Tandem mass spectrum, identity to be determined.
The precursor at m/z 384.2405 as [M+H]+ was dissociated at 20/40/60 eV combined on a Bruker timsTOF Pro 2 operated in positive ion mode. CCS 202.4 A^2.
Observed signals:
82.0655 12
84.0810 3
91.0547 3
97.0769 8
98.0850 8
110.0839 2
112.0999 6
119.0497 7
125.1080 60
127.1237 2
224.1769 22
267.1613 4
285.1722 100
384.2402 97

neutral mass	383.2321
formula	C21H29N5O2
rdbe	10
groups	amide; tertiary amine; benzene ring; piperazine; pyrrolidine
smiles	c1(-c2ccccc2C)nc(CN2CCN(C(C)C(=O)N3CCCC3)CC2)no1
name	2-(4-{[5-(2-methylphenyl)-1,2,4-oxadiazol-3-yl]methyl}piperazin-1-yl)-1-(pyrrolidin-1-yl)propan-1-one
